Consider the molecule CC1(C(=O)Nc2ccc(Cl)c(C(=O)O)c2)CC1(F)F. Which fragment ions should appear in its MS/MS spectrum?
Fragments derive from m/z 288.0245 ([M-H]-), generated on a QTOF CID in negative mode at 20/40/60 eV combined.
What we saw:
+++, over 30%: m/z 208.058; 288.025
++, 5 to 30%: m/z 140.050; 158.061; 168.045; 188.052
+, up to 5%: m/z 108.046; 204.022; 238.024; 244.034; 268.018
CCS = 159.7
